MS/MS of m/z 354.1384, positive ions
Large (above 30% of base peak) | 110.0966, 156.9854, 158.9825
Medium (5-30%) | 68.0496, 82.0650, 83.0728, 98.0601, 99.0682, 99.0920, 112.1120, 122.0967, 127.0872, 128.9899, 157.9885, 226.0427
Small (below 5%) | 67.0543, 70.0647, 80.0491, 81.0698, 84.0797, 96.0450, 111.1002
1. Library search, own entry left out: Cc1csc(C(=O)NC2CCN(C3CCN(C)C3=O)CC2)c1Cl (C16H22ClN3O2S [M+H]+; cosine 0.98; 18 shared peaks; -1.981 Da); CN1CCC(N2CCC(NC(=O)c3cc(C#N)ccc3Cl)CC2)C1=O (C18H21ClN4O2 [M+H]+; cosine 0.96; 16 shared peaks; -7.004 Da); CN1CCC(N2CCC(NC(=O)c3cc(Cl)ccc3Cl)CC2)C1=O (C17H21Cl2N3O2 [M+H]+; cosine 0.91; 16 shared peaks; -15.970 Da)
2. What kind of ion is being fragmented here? [M+H]+
3. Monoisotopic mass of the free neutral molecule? 353.1306
4. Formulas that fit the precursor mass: C17H21ClFN3O2 (+1.4 ppm), C20H17F2N3O (-8.1 ppm), C9H22ClF2N5O5 (+9.5 ppm); 66 CHNOPSFCl formulas within 10 ppm
5. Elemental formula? C17H21ClFN3O2
6. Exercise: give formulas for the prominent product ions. 156.9854 C7H3ClFO+, 127.0872 C6H11N2O+, 110.0966 C7H12N+
7. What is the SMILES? CN1CCC(N2CCC(NC(=O)c3ccc(Cl)cc3F)CC2)C1=O
8. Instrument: Bruker timsTOF Pro 2
9. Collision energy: 60 eV
10. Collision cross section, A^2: 182.9
